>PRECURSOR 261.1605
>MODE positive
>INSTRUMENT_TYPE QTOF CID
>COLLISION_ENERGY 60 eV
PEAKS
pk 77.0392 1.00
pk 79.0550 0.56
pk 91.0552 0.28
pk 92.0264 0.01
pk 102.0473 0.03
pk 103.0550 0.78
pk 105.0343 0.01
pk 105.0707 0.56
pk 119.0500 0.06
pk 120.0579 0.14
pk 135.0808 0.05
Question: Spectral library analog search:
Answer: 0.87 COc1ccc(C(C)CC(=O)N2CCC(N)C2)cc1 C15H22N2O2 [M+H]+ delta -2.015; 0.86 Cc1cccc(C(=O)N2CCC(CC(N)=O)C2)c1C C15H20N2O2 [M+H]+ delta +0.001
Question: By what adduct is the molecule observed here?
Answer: [M+H]+
Question: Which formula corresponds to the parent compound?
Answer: C15H20N2O2
Question: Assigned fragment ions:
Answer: 105.0707 C8H9+, 103.0550 C8H7+, 91.0552 C7H7+, 79.0550 C6H7+, 77.0392 C6H5+
Question: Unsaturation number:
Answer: 7
Question: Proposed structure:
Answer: C#CC(CC)NC(=O)NCCc1ccccc1OC
